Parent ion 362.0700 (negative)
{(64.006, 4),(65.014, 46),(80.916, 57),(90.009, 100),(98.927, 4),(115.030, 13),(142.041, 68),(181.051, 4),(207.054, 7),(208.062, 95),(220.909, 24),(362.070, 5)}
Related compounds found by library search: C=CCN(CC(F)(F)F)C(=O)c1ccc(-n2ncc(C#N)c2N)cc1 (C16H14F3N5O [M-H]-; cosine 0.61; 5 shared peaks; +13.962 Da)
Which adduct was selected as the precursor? [M-H]-
Enter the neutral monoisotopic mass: 363.0790
Elemental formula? C18H13N5O2S
The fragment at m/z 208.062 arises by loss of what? C7H6O2S
Substructures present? nitrile, sulfonamide, benzene ring, imidazole, pyrimidine
Proposed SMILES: Cc1ccccc1S(=O)(=O)Nc1nc2nc3ccccc3n2cc1C#N
Identified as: N-(3-cyanopyrimido[1,2-a]benzimidazol-2-yl)-2-methylbenzenesulfonamide
Instrument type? Orbitrap ID-X, MSn scans merged into one pseudo-MS2
CE: stepped or merged NCE 20/40/45/60
